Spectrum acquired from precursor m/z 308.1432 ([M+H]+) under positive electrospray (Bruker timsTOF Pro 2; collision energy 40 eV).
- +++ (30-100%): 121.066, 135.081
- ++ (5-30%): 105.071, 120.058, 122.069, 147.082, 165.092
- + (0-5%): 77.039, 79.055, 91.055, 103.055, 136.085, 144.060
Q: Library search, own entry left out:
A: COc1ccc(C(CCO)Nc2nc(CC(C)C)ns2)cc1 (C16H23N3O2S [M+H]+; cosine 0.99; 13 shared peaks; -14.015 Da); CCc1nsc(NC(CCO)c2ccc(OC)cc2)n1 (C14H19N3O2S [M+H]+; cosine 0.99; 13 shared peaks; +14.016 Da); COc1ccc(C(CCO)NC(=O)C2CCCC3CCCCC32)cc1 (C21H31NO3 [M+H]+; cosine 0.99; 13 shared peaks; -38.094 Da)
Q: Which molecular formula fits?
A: C15H21N3O2S
Q: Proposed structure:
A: COc1ccc(C(CCO)Nc2nc(C(C)C)ns2)cc1
